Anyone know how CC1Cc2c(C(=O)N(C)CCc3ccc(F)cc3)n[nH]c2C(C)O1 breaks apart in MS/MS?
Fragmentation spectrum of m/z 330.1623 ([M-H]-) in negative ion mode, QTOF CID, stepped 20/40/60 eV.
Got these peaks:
m/z 107.0614 (29) C6H7N2-, 151.0878 (3) C8H11N2O-, 164.0831 (34) C8H10N3O-, 208.1093 (100) C10H14N3O2-, 330.1617 (33) C18H21FN3O2-
CCS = 183.4
